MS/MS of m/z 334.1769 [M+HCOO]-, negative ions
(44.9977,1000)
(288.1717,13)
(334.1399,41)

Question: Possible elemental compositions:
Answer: C16H23N3O2 (-1.1 ppm), C11H24ClN7 (+1.8 ppm), C11H23F4N3O (+3.4 ppm), C9H23N9S (-3.5 ppm); 5 CHNOPSFCl formulas within 5 ppm
Question: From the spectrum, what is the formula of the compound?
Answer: C16H23N3O2
Question: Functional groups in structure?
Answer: amide, methoxy, secondary amine, pyridine, pyrrolidine
Question: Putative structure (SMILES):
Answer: c1(CCNC(=O)C23CCCC2NCC3)ccnc(OC)c1
Question: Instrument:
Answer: Orbitrap ID-X
Question: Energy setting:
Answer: 15% (normalized)
